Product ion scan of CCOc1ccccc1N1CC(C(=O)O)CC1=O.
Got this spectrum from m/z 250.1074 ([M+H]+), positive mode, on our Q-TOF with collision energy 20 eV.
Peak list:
mz        INTENSITY
122.060   65
150.092   71
176.071   48
222.077   100
232.097   13
250.108   96
Ion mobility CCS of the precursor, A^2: 151.4
